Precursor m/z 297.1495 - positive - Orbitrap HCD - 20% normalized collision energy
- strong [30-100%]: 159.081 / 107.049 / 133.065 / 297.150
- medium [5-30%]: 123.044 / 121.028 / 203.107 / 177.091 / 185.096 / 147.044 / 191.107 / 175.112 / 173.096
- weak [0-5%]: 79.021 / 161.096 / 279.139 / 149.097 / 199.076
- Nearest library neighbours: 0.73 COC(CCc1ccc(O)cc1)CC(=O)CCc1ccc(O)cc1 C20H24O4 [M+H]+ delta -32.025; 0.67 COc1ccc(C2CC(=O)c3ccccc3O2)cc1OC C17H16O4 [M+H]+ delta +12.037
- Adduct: [M+H]+
- Formulas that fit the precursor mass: C14H23F3OS (+0.2 ppm), C12H20N6OS (+1.0 ppm), C9H21FN6O2S (-2.9 ppm), C19H20O3 (+3.3 ppm); 15 CHNOPSFCl formulas within 5 ppm
- Neutral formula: C19H20O3
- What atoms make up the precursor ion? C19H21O3+
- Annotate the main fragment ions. 203.107 C13H15O2+; 191.107 C12H15O2+; 185.096 C13H13O+; 177.091 C11H13O2+; 159.081 C11H11O+; 147.044 C9H7O2+; 133.065 C9H9O+; 107.049 C7H7O+
- Structure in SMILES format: O=C(C=Cc1ccc(O)cc1)CCCCc1ccc(O)cc1
